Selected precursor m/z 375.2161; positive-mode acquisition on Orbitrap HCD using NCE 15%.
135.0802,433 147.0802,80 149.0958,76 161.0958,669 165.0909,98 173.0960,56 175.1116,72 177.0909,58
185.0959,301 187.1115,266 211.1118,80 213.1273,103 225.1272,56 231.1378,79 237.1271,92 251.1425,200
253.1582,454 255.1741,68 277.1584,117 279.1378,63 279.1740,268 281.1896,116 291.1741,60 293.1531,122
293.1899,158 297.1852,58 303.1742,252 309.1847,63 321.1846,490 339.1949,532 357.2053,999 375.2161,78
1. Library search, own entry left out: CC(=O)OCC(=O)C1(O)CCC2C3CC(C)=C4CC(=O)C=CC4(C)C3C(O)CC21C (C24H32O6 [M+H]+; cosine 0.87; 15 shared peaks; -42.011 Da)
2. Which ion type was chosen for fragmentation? [M+H]+
3. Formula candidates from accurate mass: C22H30O5 (-1.3 ppm), C23H31FOS (+2.3 ppm), C13H29F3N6OS (+3.4 ppm); 25 CHNOPSFCl formulas within 5 ppm
4. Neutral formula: C22H30O5
5. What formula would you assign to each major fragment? 357.2053 C22H29O4+, 339.1949 C22H27O3+, 321.1846 C22H25O2+, 279.1740 C20H23O+, 253.1582 C18H21O+, 185.0959 C13H13O+, 161.0958 C11H13O+, 135.0802 C9H11O+
6. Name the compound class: Steroids and steroid derivatives / Hydroxysteroids
7. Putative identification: methylprednisolone
8. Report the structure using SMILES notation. CC1CC2C(C(O)CC3(C)C2CCC3(O)C(=O)CO)C2(C)C=CC(=O)C=C12
